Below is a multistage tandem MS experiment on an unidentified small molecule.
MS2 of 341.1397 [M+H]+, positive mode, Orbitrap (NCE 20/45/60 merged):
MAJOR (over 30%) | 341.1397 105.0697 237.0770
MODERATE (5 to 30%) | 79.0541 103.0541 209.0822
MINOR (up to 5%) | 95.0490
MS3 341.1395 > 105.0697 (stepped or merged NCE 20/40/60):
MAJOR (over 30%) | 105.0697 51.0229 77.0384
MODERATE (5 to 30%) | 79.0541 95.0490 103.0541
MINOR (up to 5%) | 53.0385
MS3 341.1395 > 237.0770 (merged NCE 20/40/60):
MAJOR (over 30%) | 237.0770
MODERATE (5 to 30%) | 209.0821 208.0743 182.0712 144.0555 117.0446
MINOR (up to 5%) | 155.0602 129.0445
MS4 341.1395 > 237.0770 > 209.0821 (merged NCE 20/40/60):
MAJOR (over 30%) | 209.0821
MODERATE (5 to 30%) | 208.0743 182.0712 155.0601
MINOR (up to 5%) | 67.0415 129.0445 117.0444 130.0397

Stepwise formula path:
C21H17N4O+ -(C13H8N4O)-> C8H9+
C21H17N4O+ -(C8H8)-> C13H9N4O+ -(CO)-> C12H9N4+
FORMULA: C21H16N4O
SMILES: c1ccc(CCn2c(-c3ccco3)nc3nc4ccccc4nc32)cc1
